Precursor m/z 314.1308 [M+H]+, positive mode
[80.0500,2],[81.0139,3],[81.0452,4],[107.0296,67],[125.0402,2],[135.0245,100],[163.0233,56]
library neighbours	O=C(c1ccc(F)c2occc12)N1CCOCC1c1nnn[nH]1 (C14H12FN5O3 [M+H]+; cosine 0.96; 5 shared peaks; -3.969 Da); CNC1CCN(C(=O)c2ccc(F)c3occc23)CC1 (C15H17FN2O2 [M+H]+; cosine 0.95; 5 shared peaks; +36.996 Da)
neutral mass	313.1227
formula	C17H16FN3O2
fragments	135.0245 C8H4FO+; 107.0296 C7H4F+; 81.0452 C4H5N2+
rdbe	11
smiles	O=C(c1ccc(F)c2occc12)N1CCCCC1c1cn[nH]c1
name	1-(7-fluoro-1-benzofuran-4-carbonyl)-2-(1H-pyrazol-4-yl)piperidine
instrument	Bruker timsTOF Pro 2
collision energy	60 eV
ccs	170.4
